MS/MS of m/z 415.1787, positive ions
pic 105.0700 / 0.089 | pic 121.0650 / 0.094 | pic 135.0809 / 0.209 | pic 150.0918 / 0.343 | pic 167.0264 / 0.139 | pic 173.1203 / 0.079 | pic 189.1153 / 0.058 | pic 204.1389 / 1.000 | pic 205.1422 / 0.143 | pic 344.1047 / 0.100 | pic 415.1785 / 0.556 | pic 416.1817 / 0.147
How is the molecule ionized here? [M+H]+
Which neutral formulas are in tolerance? C23H27ClN2O3 (+1.0 ppm), C24H22F4N2 (-1.2 ppm), C17H25F2N6O2P (-7.3 ppm), C11H24ClF5N8O (+7.8 ppm), C17H32ClFN2O4S (-9.9 ppm); 144 CHNOPSFCl formulas within 10 ppm
Candidate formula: C23H27ClN2O3
Formula, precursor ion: C23H28ClN2O3+
Exercise: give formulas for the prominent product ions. 344.1047 C19H19ClNO3+, 204.1389 C13H18NO+, 173.1203 C12H15N+, 167.0264 C9H8ClO+, 150.0918 C9H12NO+, 135.0809 C9H11O+, 121.0650 C8H9O+, 105.0700 C8H9+
Canonical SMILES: COc1ccc(C(CN2CCCC2)NC(=O)Cc2cc(Cl)cc3c2OCC3)cc1
MS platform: Bruker timsTOF Pro 2
Energy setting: stepped 20/40/60 eV
Collision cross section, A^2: 201.9
